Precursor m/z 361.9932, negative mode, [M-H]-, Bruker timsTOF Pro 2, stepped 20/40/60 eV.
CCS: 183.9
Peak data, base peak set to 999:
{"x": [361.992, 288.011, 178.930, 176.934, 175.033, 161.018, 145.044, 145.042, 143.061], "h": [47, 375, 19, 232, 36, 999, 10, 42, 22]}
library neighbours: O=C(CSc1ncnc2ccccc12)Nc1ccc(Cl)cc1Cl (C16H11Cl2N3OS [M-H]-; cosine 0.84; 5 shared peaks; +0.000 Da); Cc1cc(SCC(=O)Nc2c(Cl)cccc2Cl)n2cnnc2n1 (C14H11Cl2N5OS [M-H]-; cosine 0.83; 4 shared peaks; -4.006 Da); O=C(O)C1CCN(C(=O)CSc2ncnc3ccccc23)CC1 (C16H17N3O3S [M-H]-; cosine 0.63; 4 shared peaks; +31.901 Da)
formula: C16H11Cl2N3OS
precursor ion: C16H10Cl2N3OS-
smiles: O=C(CSc1ncnc2ccccc12)Nc1c(Cl)cccc1Cl
name: N-(2,6-dichlorophenyl)-2-(quinazolin-4-ylsulfanyl)acetamide
